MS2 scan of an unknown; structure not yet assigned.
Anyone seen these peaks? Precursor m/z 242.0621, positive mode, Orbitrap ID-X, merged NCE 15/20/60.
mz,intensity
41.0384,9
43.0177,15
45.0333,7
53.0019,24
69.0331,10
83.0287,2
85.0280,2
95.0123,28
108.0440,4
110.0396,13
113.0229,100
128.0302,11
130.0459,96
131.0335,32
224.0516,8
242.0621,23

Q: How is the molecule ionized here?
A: [M+H]+
Q: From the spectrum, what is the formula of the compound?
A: C11H9F2NO3
Q: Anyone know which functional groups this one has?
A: carboxylic acid; amide; benzene ring; aryl fluoride
Q: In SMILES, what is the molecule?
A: O=C(O)C1(C(=O)Nc2c(F)cccc2F)CC1
